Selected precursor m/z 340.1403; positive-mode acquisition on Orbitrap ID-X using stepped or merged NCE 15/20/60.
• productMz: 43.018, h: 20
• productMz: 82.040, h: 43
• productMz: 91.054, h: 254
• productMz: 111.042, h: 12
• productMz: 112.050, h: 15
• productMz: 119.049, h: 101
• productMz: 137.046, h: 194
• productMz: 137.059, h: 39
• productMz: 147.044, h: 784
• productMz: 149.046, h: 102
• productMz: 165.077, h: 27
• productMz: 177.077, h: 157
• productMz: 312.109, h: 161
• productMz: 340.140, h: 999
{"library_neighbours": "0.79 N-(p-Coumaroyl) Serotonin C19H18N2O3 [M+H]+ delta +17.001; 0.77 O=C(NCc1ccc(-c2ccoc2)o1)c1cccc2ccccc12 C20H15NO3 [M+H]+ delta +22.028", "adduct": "[M+H]+", "formula": "C17H17N5O3", "fragments": "147.044 C9H7O2+; 137.046 C5H5N4O+; 91.054 C7H7+", "smiles": "CCOc1nccn2c(CNC(=O)c3ccc(C(C)=O)cc3)nnc12"}
